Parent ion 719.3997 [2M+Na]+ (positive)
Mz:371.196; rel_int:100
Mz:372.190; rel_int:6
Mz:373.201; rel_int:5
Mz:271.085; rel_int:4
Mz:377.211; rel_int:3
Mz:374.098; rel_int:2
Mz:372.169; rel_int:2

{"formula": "C19H28N2O4", "rdbe": "7", "smiles": "C1CC(c2cccc(OC)c2)N(C(=O)CNC2(CO)CCOCC2)C1", "instrument": "Bruker timsTOF Pro 2", "collision_energy": "40 eV", "ccs": "263.4"}
